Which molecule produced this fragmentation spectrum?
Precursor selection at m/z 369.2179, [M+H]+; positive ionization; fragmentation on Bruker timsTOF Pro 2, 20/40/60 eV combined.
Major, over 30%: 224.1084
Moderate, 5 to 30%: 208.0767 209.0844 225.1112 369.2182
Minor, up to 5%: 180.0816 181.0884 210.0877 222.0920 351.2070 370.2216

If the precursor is [M+H]+, then M = 369.2179 - 1.0073 = 368.2106 Da.
We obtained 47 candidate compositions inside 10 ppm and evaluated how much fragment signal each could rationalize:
C22H28N2O3 +1.7 ppm, 89%
C12H26F2N8O3 +2.8 ppm, 79%
C14H32N4O5S +3.5 ppm, 84%
C17H34F2N2S2 -6.9 ppm, 85%
Alternative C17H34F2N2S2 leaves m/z 351.2070 unexplained; C22H28N2O3 annotates it as C22H27N2O2+.
Most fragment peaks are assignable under C22H28N2O3, so it is kept (+1.7 ppm, RDBE 10).
Explaining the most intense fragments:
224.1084 C15H14NO+, loss of C7H15NO2
209.0844 C14H11NO+, loss of C8H18NO2
208.0767 C14H10NO+, loss of C8H19NO2
180.0816 C13H10N+, loss of C9H19NO3
Fragmentation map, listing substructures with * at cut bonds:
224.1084 *C(=O)c1ccccc1Nc1cccc(C)c1C
So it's Cc1cccc(Nc2ccccc2C(=O)NCC2(CO)CCOCC2)c1C, which fits C22H28N2O3.
